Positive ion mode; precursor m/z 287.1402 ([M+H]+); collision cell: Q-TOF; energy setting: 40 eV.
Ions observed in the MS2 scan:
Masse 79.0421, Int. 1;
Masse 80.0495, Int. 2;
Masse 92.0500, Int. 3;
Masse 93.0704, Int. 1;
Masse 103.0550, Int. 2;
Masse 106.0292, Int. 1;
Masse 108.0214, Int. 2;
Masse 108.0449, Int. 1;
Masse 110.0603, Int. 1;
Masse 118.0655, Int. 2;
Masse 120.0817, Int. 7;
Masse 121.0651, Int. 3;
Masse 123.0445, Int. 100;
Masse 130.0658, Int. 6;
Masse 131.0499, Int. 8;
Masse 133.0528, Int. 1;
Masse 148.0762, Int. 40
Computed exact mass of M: 286.1317. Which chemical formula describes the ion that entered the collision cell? C16H19N2O3+. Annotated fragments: 148.0762 C9H10NO+, 131.0499 C9H7O+, 130.0658 C9H8N+, 123.0445 C7H7O2+, 120.0817 C8H10N+. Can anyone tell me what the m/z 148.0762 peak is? C9H10NO+. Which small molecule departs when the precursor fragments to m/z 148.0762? C7H9NO2. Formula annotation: C16H18N2O3. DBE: 9. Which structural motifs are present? amide; pyridine; furan. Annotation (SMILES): CCc1ccc(C(=O)NC2CCOC2c2cccnc2)o1.
